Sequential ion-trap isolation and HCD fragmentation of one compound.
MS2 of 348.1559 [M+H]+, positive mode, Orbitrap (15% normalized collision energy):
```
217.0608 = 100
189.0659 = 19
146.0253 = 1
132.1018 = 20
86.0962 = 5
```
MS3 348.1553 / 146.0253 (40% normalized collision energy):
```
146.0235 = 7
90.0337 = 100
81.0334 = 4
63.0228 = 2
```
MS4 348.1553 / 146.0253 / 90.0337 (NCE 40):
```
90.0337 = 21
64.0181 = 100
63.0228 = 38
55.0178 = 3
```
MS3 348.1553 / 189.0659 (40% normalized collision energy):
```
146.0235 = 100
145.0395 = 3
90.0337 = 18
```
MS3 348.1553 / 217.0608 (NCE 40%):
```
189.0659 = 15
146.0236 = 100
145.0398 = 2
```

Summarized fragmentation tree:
C17H22N3O5+, minus C7H13NO3 gives C10H9N2O2+
C17H22N3O5+, minus C6H13NO2 gives C11H9N2O3+
{"formula": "C17H21N3O5", "smiles": "CCC(C)C(NC(=O)C(C)n1c(=O)[nH]c2ccccc2c1=O)C(=O)O", "name": "EiM07-17663"}
